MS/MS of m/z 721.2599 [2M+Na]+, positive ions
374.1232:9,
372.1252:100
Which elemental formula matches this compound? C18H23NO4S. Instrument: Bruker timsTOF Pro 2. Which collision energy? 20 eV. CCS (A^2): 264.6.
